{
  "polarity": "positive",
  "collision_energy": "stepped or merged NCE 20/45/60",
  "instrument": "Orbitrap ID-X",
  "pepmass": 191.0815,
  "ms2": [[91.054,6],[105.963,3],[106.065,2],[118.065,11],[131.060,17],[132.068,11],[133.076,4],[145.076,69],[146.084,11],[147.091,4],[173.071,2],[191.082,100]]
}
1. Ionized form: [M+H]+
2. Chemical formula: C10H10N2O2
3. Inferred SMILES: c1(C)ccc2c(c1)ncn2CC(=O)O
